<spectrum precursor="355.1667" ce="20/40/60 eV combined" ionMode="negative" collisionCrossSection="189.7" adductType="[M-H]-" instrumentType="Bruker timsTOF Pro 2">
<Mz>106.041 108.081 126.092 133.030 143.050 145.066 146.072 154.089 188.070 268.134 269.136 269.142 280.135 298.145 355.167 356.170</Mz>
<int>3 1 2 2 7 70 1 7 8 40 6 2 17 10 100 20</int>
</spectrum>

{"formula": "C20H24N2O4", "fragments": "298.145 C18H20NO3-; 280.135 C18H18NO2-; 268.134 C17H18NO2-; 188.070 C11H10NO2-; 154.089 C8H12NO2-; 145.066 C10H9O-; 143.050 C10H7O-", "rdbe": "10", "groups": "amide; benzene ring; pyrrolidine; furan", "smiles": "c12ccccc1oc(CC)c2C(=O)N1CC2COCCC2(C(=O)NC)C1"}
